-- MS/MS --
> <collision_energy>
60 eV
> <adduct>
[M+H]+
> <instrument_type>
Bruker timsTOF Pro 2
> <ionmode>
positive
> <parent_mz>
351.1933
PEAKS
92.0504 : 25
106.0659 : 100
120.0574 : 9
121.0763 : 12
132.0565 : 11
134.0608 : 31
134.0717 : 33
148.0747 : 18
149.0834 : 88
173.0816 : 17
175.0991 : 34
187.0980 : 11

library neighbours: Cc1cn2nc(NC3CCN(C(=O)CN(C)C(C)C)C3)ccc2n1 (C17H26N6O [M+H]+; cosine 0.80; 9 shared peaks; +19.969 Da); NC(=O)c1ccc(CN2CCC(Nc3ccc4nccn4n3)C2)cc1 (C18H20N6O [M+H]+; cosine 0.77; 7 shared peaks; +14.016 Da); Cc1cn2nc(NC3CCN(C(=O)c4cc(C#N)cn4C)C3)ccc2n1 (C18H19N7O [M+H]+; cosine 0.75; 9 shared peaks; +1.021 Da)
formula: C19H22N6O
precursor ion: C19H23N6O+
smiles: Cc1cn2nc(NC3CCN(C(=O)CCc4cccnc4)C3)ccc2n1
